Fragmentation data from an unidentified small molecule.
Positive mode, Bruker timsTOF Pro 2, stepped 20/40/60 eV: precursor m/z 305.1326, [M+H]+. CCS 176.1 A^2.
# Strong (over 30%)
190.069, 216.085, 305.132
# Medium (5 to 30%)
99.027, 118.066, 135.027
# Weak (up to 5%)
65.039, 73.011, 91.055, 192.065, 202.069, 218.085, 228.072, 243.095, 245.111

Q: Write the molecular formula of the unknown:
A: C16H20N2O2S
Q: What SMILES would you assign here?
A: COCC(=O)NC(C)c1sc(-c2ccc(C)cc2)nc1C
